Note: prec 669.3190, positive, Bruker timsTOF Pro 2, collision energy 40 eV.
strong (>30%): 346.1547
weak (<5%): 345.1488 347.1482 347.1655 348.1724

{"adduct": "[2M+Na]+", "neutral_mass": "323.1645", "formula": "C16H22FN3O3"}
